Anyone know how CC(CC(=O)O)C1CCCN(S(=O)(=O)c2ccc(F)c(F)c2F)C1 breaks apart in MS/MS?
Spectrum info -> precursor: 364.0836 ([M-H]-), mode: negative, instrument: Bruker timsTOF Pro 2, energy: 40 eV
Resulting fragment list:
msms = {
    113.0204: (0.78, "C6H3F2-"),
    131.0108: (0.96, "C6H2F3-"),
    176.9827: (1.00, "C6H3F2O2S-"),
    184.9756: (0.27, "C7HF2NOS-"),
    189.9783: (0.30, "C6H2F2NO2S-"),
    191.9942: (0.26, "C6H4F2NO2S-"),
    194.9722: 0.25,
    209.9842: (0.35, "C6H3F3NO2S-")
}
